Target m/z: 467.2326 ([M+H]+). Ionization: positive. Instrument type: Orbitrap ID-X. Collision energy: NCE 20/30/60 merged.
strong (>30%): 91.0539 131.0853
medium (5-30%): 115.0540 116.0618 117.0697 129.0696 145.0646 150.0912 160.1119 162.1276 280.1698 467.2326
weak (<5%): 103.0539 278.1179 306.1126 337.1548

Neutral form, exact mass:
466.2256
Formula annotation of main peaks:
131.0853 C10H11+, 129.0696 C10H9+, 117.0697 C9H9+, 116.0618 C9H8+, 91.0539 C7H7+
Class-specific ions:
91.0539 = benzyl/tropylium
State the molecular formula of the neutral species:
C30H30N2O3
Connectivity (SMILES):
CN(C(=O)C1C2C3C=CC(C4C(=O)N(Cc5ccccc5)C(=O)C34)C12)C1CC(c2ccccc2)C1
